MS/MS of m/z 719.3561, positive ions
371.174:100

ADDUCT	[2M+Na]+
FORMULA	C22H24N2O2
PRECURSOR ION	C44H48N4NaO4+
INSTRUMENT	Bruker timsTOF Pro 2
COLLISION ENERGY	60 eV
CCS	284.7
